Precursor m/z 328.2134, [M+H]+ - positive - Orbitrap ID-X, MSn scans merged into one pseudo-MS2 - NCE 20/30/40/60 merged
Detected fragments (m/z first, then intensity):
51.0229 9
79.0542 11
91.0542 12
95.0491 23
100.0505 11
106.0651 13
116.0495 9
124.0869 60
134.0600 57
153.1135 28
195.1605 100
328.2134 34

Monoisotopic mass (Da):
327.2059
Formula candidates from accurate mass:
C10H27ClFN9 (-0.2 ppm), C18H25N5O (+0.7 ppm), C18H33NS2 (+2.1 ppm), C15H26FN5O2 (-2.8 ppm), C17H29NO5 (+4.7 ppm); 10 CHNOPSFCl formulas within 5 ppm
Give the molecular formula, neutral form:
C18H25N5O
SMILES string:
O=C(c1ccccc1NC)N1CCCC(c2nncn2C(C)C)C1
